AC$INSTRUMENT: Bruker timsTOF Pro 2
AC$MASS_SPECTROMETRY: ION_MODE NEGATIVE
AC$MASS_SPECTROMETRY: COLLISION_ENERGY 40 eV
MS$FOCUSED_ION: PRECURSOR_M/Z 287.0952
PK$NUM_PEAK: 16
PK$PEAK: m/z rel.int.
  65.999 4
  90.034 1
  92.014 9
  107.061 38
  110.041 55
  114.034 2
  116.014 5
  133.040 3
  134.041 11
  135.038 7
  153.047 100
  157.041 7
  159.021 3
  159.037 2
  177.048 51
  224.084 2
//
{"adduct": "[M-H]-", "formula": "C14H13FN4O2", "precursor_ion": "C14H12FN4O2-", "rdbe": "10", "smiles": "NC(=O)c1ccc(NC(=O)c2cc(C3CC3)[nH]n2)cc1F"}
